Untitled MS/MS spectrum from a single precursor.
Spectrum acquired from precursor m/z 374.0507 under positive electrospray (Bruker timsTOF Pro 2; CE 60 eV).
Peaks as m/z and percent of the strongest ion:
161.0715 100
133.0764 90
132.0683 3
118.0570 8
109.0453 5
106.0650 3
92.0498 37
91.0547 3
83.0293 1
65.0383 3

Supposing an [M+H]+ ion, M works out to 374.0507 - 1.0073 = 373.0434 Da.
Elemental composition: C17H16BrN3O2, +2.2 ppm, RDBE 11.
Main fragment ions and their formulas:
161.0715 C9H9N2O+, loss of C8H8BrNO
133.0764 C8H9N2+, loss of C9H8BrNO2
Interpreted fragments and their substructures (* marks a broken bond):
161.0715 *Cn1c(=O)n(C)c2ccccc21
These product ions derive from Cc1ccc(NC(=O)Cn2c(=O)n(C)c3ccccc32)c(Br)c1, molecular formula C17H16BrN3O2.
